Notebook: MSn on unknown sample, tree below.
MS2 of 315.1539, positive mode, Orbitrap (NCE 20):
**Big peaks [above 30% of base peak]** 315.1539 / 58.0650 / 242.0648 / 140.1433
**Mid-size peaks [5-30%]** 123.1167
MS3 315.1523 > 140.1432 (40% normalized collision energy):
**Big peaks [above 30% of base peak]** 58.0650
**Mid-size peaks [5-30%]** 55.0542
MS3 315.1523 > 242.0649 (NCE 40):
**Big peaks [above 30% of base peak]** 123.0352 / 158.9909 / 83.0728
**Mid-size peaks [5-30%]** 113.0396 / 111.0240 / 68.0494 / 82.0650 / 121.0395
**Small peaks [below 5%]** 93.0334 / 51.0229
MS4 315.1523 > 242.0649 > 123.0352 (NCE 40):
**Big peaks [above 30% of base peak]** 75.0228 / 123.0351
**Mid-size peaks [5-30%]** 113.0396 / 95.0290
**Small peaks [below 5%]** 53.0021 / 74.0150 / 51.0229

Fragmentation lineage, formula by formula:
C15H24FN2O2S+ -(C6H6FNO2S)-> C9H18N+
C15H24FN2O2S+ -(C4H11N)-> C11H13FNO2S+ -(C8H4F)-> C3H9NO2S+
ADDUCT	[M+H]+
FORMULA	C15H23FN2O2S
SMILES	CC1(C)CC(NS(=O)(=O)c2ccccc2F)CC(C)(C)N1
